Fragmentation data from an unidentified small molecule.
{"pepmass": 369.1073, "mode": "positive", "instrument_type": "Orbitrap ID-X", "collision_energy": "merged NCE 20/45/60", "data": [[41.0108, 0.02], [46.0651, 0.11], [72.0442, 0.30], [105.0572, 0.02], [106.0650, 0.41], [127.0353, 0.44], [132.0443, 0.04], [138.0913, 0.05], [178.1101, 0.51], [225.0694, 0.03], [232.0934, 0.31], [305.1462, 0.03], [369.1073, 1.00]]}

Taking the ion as [M+H]+, the neutral mass is 369.1073 - 1.0073 = 368.1000 Da.
formula_candidates=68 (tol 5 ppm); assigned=C17H18F2N2O3S; error=-1.6 ppm; rdbe=9
Fragment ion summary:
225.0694 C10H13N2O2S+, loss of C7H6F2O
178.1101 C10H14N2O+, loss of C7H5F2O2S
132.0443 C8H6NO+, loss of C9H13F2NO2S
127.0353 C7H5F2+, loss of C10H14N2O3S
106.0650 C7H8N+, loss of C10H11F2NO3S
72.0442 C3H6NO+, loss of C14H13F2NO2S
46.0651 C2H8N+, loss of C15H11F2NO3S
Interpreted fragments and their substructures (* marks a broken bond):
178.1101 *Nc1ccc(CC(=O)N(C)C)cc1
132.0443 *Nc1ccc(CC(*)=O)cc1
127.0353 *Cc1cc(F)cc(F)c1
106.0650 *Cc1ccc(N*)cc1
This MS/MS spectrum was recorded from N(C)(C)C(=O)Cc1ccc(NS(=O)(=O)Cc2cc(F)cc(F)c2)cc1, which has the formula C17H18F2N2O3S.
